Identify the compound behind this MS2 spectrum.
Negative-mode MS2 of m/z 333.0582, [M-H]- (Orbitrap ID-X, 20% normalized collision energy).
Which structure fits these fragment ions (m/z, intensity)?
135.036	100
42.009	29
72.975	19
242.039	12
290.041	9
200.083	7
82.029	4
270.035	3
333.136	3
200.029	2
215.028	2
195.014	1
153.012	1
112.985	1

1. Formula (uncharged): C13H11FN6O2S
2. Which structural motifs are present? amide; thioether; benzene ring; aryl fluoride
3. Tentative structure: Cc1cc(NC(=O)CSc2nnnn2-c2ccccc2F)no1
